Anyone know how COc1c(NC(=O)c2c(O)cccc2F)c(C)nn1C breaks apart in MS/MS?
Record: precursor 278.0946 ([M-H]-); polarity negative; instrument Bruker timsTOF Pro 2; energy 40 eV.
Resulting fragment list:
152.046 17
150.033 2
125.059 10
111.024 21
110.016 100
CCS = 162.9
